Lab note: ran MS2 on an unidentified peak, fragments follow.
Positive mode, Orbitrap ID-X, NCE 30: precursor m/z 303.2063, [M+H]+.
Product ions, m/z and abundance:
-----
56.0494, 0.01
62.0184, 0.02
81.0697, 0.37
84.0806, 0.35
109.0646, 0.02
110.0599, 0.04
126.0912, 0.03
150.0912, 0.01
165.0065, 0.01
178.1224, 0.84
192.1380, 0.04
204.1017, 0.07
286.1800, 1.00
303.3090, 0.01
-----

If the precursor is [M+H]+, then M = 303.2063 - 1.0073 = 302.1990 Da.
At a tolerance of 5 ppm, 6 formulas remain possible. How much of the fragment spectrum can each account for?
C8H24F2N8O2 0.0 ppm, 70%
C18H26N2O2 -1.3 ppm, 99%
C11H26N8S -3.6 ppm, 62%
C11H23FN8O +3.8 ppm, 61%
Formula C18H26N2O2 matches the most product ion signal (-1.3 ppm, 7 rings plus double bonds).
Observed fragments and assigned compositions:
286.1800 C18H24NO2+, loss of ammonia (H3N)
204.1017 C12H14NO2+, loss of C6H13N
192.1380 C12H18NO+, loss of C6H9NO
178.1224 C11H16NO+, loss of C7H11NO
110.0599 C6H8NO+, loss of C12H19NO
84.0806 C5H10N+, loss of C13H17NO2; tetrahydropyridinium (piperidine type)
81.0697 C6H9+, loss of C12H18N2O2
Bond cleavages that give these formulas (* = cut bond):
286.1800 *C1CCC(C(=O)N2CCC(Oc3ccccc3)CC2)CC1
204.1017 *C(=O)N1CCC(Oc2ccccc2)CC1
192.1380 *C1CCC(C(=O)N2CCC(*)CC2)CC1
178.1224 *N1CCC(Oc2ccccc2)CC1
The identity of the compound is NC1CCC(C(=O)N2CCC(Oc3ccccc3)CC2)CC1, formula C18H26N2O2.
Can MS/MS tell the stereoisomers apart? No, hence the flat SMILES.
